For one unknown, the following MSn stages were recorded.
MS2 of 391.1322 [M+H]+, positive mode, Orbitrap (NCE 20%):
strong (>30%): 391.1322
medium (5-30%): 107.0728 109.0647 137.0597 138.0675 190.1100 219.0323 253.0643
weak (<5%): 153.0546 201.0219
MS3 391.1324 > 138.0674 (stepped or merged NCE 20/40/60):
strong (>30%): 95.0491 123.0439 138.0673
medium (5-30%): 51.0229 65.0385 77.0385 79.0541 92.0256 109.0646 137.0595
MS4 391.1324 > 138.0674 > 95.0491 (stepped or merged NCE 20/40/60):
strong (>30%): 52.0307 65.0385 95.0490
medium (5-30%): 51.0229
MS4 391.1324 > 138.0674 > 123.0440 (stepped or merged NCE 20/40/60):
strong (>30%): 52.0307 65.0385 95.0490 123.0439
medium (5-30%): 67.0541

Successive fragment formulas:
C19H23N2O5S+ -(C11H13N2O3S)-> C8H10O2+ -(C2H3O)-> C6H7O+
C19H23N2O5S+ -(C11H13N2O3S)-> C8H10O2+ -(CH3)-> C7H7O2+
{"formula": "C19H22N2O5S", "smiles": "c1(OC)ccc(OC)c(S(=O)(=O)NCC2CC(=O)N(c3ccccc3)C2)c1"}
